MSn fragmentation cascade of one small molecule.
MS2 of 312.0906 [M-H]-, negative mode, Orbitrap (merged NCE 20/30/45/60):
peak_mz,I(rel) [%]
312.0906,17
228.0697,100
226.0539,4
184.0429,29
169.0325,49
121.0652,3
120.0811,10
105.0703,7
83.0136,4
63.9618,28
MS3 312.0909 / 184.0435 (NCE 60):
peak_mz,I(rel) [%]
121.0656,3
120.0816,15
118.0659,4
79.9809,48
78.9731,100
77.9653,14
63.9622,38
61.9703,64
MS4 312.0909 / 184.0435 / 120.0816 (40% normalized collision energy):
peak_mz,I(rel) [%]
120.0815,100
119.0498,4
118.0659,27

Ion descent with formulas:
C14H18NO5S-, minus C6H8O3 gives C8H10NO2S-
FORMULA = C14H19NO5S
SMILES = Cc1ccc(S(=O)(=O)N2CCOC(CC(=O)O)C2)cc1C
